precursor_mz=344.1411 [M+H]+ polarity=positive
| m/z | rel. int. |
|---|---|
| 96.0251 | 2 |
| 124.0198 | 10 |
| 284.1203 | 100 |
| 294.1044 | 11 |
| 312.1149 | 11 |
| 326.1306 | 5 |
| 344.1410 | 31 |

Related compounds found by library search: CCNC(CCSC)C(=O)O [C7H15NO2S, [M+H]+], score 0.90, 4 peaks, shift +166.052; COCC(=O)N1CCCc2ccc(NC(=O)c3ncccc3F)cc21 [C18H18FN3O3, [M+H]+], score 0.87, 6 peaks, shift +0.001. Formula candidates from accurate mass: C11H18FN9OS (-0.2 ppm), C18H18FN3O3 (+1.8 ppm), C15H23Cl2N5 (+2.3 ppm), C10H25N5O4S2 (-2.8 ppm), C13H27ClNO5P (+6.7 ppm); 59 CHNOPSFCl formulas within 10 ppm. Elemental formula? C18H18FN3O3. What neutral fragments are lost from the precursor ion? H2O (water) to 326.1306; CH4O (methanol) to 312.1149. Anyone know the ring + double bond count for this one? 11. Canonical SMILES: COCC(=O)N1CCCc2ccc(NC(=O)c3ccc(F)cn3)cc21. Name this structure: 5-fluoro-N-[1-(2-methoxyacetyl)-1,2,3,4-tetrahydroquinolin-7-yl]pyridine-2-carboxamide. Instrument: Bruker timsTOF Pro 2. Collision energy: 20 eV. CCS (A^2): 180.3.
